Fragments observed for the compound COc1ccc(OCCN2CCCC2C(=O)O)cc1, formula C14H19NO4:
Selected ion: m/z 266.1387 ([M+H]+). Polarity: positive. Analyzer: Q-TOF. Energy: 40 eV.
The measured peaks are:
70.0659 (289), 82.0655 (141), 91.0548 (72), 96.0813 (999), 97.0889 (489), 114.0556 (71), 114.0919 (43), 123.0445 (80), 124.0760 (61), 142.0868 (291), 151.0758 (155), 220.1337 (240)
CCS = 163.2
